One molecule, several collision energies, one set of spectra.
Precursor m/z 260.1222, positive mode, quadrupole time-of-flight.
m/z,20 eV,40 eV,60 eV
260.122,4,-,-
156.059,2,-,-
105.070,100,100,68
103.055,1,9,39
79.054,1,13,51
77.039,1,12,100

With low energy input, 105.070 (C8H9+) is the prominent product ion; with high energy input, 77.039 (C6H5+) is.
{"adduct": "[M+H]+", "fragments": "105.070 C8H9+; 103.055 C8H7+; 79.054 C6H7+; 77.039 C6H5+", "formula": "C14H17N3S", "smiles": "C=CCn1c(C)nnc1SCc1ccccc1C"}
